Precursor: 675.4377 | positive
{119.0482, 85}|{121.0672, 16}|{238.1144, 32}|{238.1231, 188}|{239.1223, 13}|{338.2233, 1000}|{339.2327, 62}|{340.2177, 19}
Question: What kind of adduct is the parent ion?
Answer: [2M+H]+
Question: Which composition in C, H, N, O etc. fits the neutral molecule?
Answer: C21H27N3O
Question: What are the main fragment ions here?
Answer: 338.2233 C21H28N3O+; 238.1231 C16H16NO+; 119.0482 C8H7O+
Question: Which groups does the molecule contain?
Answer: amide; tertiary amine; benzene ring; piperazine
Question: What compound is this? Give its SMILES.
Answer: Cc1cccc(C(=O)Nc2ccc(CCN3CCN(C)CC3)cc2)c1
Question: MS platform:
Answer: Bruker timsTOF Pro 2
Question: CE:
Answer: 20/40/60 eV combined
Question: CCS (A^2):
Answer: 276.8
